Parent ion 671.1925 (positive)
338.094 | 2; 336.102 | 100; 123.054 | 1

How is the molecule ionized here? [2M+H]+
Monoisotopic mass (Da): 335.0940
Empirical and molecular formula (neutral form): C15H17N3O4S
SMILES: Cc1cc(C(=O)N2CCOc3ccc(S(C)(=O)=O)cc32)n(C)n1
Assigned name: 4-(1,3-dimethyl-1H-pyrazole-5-carbonyl)-6-methanesulfonyl-3,4-dihydro-2H-1,4-benzoxazine
Instrument: Bruker timsTOF Pro 2
Which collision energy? 40 eV
CCS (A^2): 237.0
